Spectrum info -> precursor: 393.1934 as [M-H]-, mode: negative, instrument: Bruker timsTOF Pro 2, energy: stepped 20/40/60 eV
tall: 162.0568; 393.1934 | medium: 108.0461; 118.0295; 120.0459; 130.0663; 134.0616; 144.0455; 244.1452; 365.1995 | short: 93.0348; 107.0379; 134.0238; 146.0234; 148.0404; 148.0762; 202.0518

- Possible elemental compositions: C22H26N4O3 (+0.5 ppm), C12H27ClF4N8 (+5.9 ppm), C18H32ClFN2O4 (-7.1 ppm); 72 CHNOPSFCl formulas within 10 ppm
- Best-fit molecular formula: C22H26N4O3
- Enter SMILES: CC1Oc2ccccc2N(CC(=O)NCc2ccnc(N3CCCCC3)c2)C1=O
